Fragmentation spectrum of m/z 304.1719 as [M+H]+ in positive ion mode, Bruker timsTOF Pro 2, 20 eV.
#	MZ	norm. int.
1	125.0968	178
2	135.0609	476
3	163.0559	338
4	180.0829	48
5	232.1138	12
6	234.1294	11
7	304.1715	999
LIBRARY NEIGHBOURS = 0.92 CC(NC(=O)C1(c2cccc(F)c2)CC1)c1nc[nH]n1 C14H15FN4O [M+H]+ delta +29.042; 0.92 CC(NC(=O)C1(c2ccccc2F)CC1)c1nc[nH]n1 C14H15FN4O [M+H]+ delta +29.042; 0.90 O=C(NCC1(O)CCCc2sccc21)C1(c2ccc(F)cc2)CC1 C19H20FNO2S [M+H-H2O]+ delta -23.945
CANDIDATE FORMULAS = C10H21N7O4 (-2.9 ppm), C18H22FNO2 (+3.8 ppm), C11H19F2N7O (+8.9 ppm); 18 CHNOPSFCl formulas within 10 ppm
FORMULA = C18H22FNO2
PRECURSOR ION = C18H23FNO2+
SMILES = CC1(C)C(NC(=O)C2(c3cccc(F)c3)CC2)C2CCOC21
NAME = N-{7,7-dimethyl-2-oxabicyclo[3.2.0]heptan-6-yl}-1-(3-fluorophenyl)cyclopropane-1-carboxamide
